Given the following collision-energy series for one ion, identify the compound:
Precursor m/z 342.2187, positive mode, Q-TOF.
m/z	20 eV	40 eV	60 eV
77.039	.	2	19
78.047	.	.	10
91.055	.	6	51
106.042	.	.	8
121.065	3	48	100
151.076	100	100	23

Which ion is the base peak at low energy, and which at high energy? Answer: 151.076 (C9H11O2+) and 121.065 (C8H9O+), respectively.
adduct: [M+H]+
fragments: 151.076 C9H11O2+, 121.065 C8H9O+, 91.055 C7H7+, 77.039 C6H5+
formula: C20H27N3O2
smiles: COc1ccc(CNC2CCN(Cc3ccncc3)CC2)c(OC)c1
name: N-[(2,4-dimethoxyphenyl)methyl]-1-[(pyridin-4-yl)methyl]piperidin-4-amine
